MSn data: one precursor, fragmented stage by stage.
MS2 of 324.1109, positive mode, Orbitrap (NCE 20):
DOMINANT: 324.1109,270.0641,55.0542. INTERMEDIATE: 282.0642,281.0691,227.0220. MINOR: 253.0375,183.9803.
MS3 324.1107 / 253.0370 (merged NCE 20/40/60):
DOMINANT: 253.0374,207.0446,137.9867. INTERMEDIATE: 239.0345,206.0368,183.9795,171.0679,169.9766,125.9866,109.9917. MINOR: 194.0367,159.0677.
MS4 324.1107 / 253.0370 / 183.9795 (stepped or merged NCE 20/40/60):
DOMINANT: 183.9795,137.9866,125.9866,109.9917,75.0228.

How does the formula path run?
C15H19ClN3O3+, minus C4H9N gives C11H10ClN2O3+, minus C4H7N gives C7H3ClNO3+
{"adduct": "[M+H]+", "formula": "C15H18ClN3O3", "smiles": "O=C(c1ccc([N+](=O)[O-])cc1Cl)N1CCN(CC2CC2)CC1"}
